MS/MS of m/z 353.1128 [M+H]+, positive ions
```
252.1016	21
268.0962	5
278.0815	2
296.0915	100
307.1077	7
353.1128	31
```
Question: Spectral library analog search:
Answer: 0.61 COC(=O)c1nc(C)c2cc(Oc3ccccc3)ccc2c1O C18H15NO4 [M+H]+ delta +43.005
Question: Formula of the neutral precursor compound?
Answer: C19H16N2O5
Question: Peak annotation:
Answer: 307.1077 C18H15N2O3+; 252.1016 C16H14NO2+
Question: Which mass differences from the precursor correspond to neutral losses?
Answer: CH2O2 (formic acid (or H2O + CO)) to 307.1077
Question: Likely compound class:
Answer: Carboxylic acids and derivatives / Amino acids, peptides, and analogues
Question: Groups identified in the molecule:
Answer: carboxylic acid; amide; benzene ring; pyridine
Question: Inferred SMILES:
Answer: Cc1nc(C(=O)NCC(=O)O)c(O)c2ccc(Oc3ccccc3)cc12
Question: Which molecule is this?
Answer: Roxadustat
Question: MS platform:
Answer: Orbitrap ID-X
Question: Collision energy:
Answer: 20% (normalized)
